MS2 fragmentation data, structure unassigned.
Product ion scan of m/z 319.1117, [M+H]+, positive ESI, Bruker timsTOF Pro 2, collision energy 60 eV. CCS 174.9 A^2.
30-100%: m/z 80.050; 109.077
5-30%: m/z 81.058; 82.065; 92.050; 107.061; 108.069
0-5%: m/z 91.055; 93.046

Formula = C16H18N2O3S
Smiles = Cc1cncc(NS(=O)(=O)c2cccc3c2OC(C)(C)C3)c1
